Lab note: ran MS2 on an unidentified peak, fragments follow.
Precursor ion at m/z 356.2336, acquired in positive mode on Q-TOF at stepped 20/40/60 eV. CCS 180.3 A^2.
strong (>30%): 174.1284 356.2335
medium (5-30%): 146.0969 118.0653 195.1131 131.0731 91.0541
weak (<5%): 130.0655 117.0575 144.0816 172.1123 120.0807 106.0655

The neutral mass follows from [M+H]+ as 356.2336 - 1.0073 = 355.2263 Da.
Got 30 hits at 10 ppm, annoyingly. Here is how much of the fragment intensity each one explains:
C14H29N9S -1.0 ppm, 99%
C21H29N3O2 +1.0 ppm, 99%
C18H30FN3O3 -2.2 ppm, 97%
C14H26FN9O +5.3 ppm, 96%
The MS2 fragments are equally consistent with C21H29N3O2 and with C14H29N9S; C21H29N3O2 is the formula (+1.0 ppm, RDBE 9).
Explained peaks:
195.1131 C10H15N2O2+, loss of C11H15N
174.1284 C12H16N+, loss of C9H14N2O2
146.0969 C10H12N+, loss of C11H18N2O2
131.0731 C9H9N+, loss of C12H21N2O2
130.0655 C9H8N+, loss of C12H22N2O2
118.0653 C8H8N+, loss of C13H22N2O2
91.0541 C7H7+, loss of C14H23N3O2; benzyl/tropylium
It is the C21H29N3O2 compound drawn as CN(Cc1ccccc1N1CCCCC1)C(=O)C1CC(=O)N(C2CC2)C1.
